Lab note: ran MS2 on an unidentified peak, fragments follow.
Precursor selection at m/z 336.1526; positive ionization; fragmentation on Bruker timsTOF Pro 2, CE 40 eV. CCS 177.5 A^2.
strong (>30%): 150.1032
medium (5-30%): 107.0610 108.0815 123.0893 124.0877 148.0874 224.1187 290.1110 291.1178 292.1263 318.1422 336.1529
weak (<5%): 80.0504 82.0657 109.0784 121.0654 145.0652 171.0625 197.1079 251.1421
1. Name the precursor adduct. [M+H]+
2. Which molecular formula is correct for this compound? C17H19F2N3O2
3. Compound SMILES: Cc1cnc(N2CCOC(c3ccc(OC(F)F)cc3)C2)nc1C
4. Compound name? 2-[4-(difluoromethoxy)phenyl]-4-(4,5-dimethylpyrimidin-2-yl)morpholine
